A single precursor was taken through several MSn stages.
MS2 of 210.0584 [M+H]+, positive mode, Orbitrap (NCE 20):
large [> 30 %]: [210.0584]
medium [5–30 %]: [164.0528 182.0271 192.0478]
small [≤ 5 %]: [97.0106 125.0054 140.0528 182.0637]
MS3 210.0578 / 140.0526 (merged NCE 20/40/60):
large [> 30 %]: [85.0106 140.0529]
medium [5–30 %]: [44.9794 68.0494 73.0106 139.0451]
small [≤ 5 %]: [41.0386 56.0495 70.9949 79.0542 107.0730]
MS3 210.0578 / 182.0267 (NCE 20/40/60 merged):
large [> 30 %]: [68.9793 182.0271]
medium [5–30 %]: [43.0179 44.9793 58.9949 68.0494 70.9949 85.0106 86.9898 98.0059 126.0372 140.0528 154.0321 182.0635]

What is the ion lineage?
C10H12NO2S+, minus C3H2O2 gives C7H10NS+
C10H12NO2S+, minus C2H4 gives C8H8NO2S+
Question: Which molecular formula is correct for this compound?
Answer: C10H11NO2S
Question: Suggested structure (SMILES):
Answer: O=C(O)c1sc(C2CC2)nc1C1CC1
Question: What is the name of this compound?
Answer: dicyclopropyl-1,3-thiazole-5-carboxylic acid
